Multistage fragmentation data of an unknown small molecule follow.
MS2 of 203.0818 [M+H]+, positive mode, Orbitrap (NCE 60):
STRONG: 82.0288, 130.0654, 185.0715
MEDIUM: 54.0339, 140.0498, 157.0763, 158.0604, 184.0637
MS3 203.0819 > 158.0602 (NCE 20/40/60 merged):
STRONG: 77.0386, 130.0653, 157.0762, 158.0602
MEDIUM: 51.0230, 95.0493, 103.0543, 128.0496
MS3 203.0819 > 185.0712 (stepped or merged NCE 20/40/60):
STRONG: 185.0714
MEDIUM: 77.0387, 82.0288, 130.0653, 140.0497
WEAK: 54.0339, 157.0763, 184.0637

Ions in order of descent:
C11H11N2O2+ -(CH3NO)-> C10H8NO+
C11H11N2O2+ -(H2O)-> C11H9N2O+
1. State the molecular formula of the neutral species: C11H10N2O2
2. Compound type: Benzodiazines
3. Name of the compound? Vasicinone
4. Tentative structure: c12ccccc1nc1n(c2=O)CCC1O
